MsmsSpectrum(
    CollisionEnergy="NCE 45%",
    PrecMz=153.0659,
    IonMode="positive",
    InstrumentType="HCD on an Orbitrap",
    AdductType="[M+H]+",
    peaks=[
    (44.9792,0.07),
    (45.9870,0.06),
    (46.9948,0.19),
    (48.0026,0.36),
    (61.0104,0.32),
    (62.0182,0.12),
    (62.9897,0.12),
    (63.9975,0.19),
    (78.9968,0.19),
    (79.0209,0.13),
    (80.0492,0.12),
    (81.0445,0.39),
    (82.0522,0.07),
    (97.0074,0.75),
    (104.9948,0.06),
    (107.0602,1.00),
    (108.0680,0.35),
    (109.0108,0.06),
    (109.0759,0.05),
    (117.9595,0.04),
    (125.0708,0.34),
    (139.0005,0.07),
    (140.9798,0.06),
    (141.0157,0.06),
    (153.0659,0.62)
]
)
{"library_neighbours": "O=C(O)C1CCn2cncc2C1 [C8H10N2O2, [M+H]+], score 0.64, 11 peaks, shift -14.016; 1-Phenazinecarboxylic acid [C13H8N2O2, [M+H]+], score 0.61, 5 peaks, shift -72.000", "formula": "C7H8N2O2"}
